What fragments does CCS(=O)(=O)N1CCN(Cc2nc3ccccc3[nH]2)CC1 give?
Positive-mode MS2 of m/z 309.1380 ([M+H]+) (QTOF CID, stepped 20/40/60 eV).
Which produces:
131.0611,999  309.1389,994  191.0858,963  97.0767,247  179.0857,143  104.0502,98  83.0614,59  77.0395,42
